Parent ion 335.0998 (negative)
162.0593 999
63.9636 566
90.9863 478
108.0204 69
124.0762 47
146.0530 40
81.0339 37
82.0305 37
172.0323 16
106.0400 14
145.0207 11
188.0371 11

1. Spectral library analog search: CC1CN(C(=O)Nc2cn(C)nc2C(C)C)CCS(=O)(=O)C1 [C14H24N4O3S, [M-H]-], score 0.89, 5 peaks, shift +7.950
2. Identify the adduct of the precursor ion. [M-H]-
3. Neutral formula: C12H18F2N4O3S
4. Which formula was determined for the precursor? C12H17F2N4O3S-
5. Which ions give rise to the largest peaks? 162.0593 C6H12NO2S-, 90.9863 C2H3O2S-, 63.9636 O2S-
6. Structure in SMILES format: CC1CCN(C(=O)Nc2cnn(CC(F)F)c2)CCS1(=O)=O
7. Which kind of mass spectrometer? Bruker timsTOF Pro 2
8. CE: 40 eV
9. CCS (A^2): 175.5
